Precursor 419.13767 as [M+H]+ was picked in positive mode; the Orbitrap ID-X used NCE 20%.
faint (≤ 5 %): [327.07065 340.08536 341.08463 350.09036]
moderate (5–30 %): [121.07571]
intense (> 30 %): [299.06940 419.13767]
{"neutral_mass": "418.1309", "formula": "C22H19ClN6O", "fragments": "299.06940 C15H12ClN4O+; 121.07571 C7H9N2+", "rdbe": "16", "groups": "benzene ring, pyridine, piperazine, aryl chloride", "smiles": "Clc1ccc(-c2nnc(-c3cccnc3N3CCN(c4ccccn4)CC3)o2)cc1", "name": "1-{3-[5-(4-CHLOROPHENYL)-1,3,4-OXADIAZOL-2-YL]PYRIDIN-2-YL}-4-(PYRIDIN-2-YL)PIPERAZINE"}
